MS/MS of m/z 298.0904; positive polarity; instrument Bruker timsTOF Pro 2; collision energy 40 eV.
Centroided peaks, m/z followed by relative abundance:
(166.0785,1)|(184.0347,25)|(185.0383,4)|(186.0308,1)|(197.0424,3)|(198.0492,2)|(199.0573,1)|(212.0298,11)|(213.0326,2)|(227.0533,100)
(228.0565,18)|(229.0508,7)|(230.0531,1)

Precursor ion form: [M+H-NH3]+
Provide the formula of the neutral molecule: C17H18N2O2S
Structure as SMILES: Cc1ccc(C(=O)NC(C)C(N)=O)c(Sc2ccccc2)c1
